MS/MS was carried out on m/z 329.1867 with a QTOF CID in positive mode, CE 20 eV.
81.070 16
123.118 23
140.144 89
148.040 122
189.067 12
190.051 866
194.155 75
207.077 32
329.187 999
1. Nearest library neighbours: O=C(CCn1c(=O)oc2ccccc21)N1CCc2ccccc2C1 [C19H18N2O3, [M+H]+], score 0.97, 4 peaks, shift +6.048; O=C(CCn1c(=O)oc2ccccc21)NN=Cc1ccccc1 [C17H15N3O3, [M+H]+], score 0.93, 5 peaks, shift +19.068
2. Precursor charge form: [M+H]+
3. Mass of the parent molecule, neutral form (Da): 328.1787
4. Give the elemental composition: C19H24N2O3
5. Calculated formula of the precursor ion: C19H25N2O3+
6. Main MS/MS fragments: 207.077 C10H11N2O3+, 194.155 C12H20NO+, 190.051 C10H8NO3+, 148.040 C8H6NO2+, 140.144 C9H18N+
7. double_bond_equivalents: 9
8. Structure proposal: O=C(CCn1c(=O)oc2ccccc21)N1CCCC1C1CCCC1
